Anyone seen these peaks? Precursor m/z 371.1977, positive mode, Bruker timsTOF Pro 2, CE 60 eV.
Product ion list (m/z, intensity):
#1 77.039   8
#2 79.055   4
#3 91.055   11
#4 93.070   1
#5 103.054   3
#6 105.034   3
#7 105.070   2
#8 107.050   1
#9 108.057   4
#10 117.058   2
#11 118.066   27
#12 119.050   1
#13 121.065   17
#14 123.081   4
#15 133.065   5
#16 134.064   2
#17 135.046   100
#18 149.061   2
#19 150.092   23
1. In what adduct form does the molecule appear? [M+H]+
2. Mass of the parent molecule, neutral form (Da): 370.1893
3. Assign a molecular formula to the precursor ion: C21H27N2O4+
4. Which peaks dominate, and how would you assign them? 150.092 C9H12NO+; 135.046 C8H7O2+; 121.065 C8H9O+; 118.066 C8H8N+; 91.055 C7H7+
5. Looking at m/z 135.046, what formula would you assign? C8H7O2+
6. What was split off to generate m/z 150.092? C12H15NO3
7. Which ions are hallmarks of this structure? 135.046 = methylenedioxybenzyl or methoxybenzoyl; 91.055 = benzyl/tropylium; 77.039 = phenyl
8. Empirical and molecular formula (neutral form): C21H26N2O4
9. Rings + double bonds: 10
10. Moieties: amide; methoxy; tertiary amine; benzene ring
11. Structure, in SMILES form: c1cc(C(CNC(=O)CCc2ccc3c(c2)OCO3)N(C)C)ccc1OC
